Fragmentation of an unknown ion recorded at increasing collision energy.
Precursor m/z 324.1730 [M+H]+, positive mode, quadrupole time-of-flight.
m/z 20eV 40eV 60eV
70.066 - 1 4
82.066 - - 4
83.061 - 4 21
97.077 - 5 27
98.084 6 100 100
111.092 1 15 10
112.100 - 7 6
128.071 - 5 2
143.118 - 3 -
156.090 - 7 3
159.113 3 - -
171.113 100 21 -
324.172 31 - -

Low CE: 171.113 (C8H15N2O2+) most intense. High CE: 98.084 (C5H10N2+) most intense.
What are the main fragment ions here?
171.113 C8H15N2O2+; 111.092 C6H11N2+; 98.084 C5H10N2+; 97.077 C5H9N2+; 83.061 C4H7N2+
What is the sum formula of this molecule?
C16H22FN3O3
Translate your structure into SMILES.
COC(=O)CN1CCN(CCC(=O)Nc2cccc(F)c2)CC1
